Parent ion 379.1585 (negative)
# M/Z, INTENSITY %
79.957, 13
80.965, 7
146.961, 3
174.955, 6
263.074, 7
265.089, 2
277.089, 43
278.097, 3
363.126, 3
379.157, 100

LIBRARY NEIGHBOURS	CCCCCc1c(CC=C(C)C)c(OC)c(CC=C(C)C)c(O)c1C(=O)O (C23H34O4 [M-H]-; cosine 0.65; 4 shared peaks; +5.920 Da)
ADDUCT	[M-H]-
FORMULA	C20H28O5S
FRAGMENTS	277.089 C15H17O3S-, 263.074 C14H15O3S-, 80.965 HO3S-, 79.957 O3S-
CLASS	Lipids and lipid-like molecules > Prenol lipids > Diterpenoids
NAME	Ecabet
SMILES	CC(C)c1cc2c(cc1S(=O)(=O)O)C1(C)CCCC(C)(C(=O)O)C1CC2
INSTRUMENT	Orbitrap ID-X
COLLISION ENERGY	stepped or merged NCE 20/60/75
